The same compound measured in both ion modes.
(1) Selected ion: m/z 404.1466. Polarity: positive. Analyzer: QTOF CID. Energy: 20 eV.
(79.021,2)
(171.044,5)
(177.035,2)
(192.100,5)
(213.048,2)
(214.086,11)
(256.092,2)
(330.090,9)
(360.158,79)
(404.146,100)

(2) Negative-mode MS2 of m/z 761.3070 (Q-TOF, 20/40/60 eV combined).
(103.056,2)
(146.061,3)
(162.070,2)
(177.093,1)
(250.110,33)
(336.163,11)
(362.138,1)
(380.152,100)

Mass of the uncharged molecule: 381.1574 from 404.1466 as [M+Na]+; 381.1571 from 761.3070 as [2M-H]-.
Question: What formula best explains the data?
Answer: C22H23NO5
Question: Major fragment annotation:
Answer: from the [2M-H]- precursor, 380.152 C22H22NO5-, 336.163 C21H22NO3-, 250.110 C13H16NO4-
Question: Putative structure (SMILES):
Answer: COc1cc2c(cc1OC)C(CC(=O)O)N(C(=O)C1Cc3ccccc31)CC2
